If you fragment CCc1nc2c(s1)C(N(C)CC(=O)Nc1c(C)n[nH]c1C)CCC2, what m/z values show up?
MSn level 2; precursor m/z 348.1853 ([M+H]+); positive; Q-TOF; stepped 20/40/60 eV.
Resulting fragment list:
77.0389:4
82.0655:3 C5H8N+
94.0657:3 C6H8N+
95.0603:4 C5H7N2+
109.0765:2 C6H9N2+
111.0265:21 C6H7S+
112.0873:6 C5H10N3+
124.0875:11 C6H10N3+
126.0372:2 C6H8NS+
140.0530:3 C7H10NS+
150.1031:4
164.0529:3 C9H10NS+
166.0691:100 C9H12NS+
168.0667:6
183.1247:15 C8H15N4O+
209.1114:3 C11H17N2S+
221.1391:9 C11H17N4O+
277.1494:4
348.1858:42 C17H26N5OS+
